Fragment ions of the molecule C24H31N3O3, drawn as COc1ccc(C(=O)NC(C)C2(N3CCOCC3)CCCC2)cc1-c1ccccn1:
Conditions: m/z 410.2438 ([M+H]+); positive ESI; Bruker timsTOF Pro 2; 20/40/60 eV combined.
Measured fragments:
strong (>30%): 212.0717 [C13H10NO2+] 229.0983 [C13H13N2O2+] 323.1767 [C20H23N2O2+] 410.2444 [C24H32N3O3+]
medium (5-30%): 95.0862 [C7H11+] 169.0533 [C11H7NO+] 171.0685 [C11H9NO+] 184.0767 [C12H10NO+] 186.0924 [C12H12NO+] 198.0562 [C12H8NO2+] 214.0748 [C12H10N2O2+]
Collision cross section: 206.0
